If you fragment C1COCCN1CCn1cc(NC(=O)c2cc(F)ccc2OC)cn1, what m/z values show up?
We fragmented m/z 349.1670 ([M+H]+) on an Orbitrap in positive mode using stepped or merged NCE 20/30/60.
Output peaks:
42.0337;54 "C2H4N+"
70.0648;199 "C4H8N+"
84.0804;74 "C5H10N+"
86.0961;23 "C5H12N+"
114.0910;999 "C6H12NO+"
349.1671;225 "C17H22FN4O3+"
